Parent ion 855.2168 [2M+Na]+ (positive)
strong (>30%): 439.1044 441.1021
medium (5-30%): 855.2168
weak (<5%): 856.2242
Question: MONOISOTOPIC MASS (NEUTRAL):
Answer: 416.1139
Question: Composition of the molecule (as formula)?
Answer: C21H21ClN2O5
Question: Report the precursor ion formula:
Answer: C42H42Cl2N4NaO10+
Question: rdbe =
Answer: 12
Question: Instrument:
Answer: Bruker timsTOF Pro 2
Question: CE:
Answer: 20 eV
Question: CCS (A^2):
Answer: 275.3
